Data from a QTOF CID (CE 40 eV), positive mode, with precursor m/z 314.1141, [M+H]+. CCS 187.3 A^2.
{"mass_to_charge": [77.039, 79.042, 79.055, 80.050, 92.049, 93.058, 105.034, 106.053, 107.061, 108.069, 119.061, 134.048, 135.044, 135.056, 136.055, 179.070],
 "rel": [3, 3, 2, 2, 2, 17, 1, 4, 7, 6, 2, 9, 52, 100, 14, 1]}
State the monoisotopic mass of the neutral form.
313.1063
Composition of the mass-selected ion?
C16H16N3O4+
Formula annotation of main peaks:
135.056 C7H7N2O+, 135.044 C8H7O2+, 93.058 C6H7N+
Annotate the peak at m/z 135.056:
C7H7N2O+
Neutral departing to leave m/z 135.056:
C9H9NO3
Diagnostic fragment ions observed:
135.044 = methylenedioxybenzyl or methoxybenzoyl; 77.039 = phenyl
Provide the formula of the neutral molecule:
C16H15N3O4
Index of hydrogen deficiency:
11
Identify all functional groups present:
amide; benzene ring; pyridine
Propose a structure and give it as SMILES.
O=C(NCc1ccncc1)C(=O)NCc1ccc2c(c1)OCO2
